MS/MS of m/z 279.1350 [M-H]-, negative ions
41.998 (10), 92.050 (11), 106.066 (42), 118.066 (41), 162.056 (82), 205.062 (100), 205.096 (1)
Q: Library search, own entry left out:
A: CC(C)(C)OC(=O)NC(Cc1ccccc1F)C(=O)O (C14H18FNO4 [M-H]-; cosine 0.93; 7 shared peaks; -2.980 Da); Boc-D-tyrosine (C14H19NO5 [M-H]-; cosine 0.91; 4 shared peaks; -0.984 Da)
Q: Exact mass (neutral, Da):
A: 280.1423
Q: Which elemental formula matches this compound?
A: C14H20N2O4
Q: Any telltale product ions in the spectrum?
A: 41.998 = cyanate
Q: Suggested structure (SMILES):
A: Cc1cc(CC(NC(=O)OC(C)(C)C)C(=O)O)ccn1
Q: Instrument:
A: Orbitrap ID-X
Q: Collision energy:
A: stepped or merged NCE 15/20/60
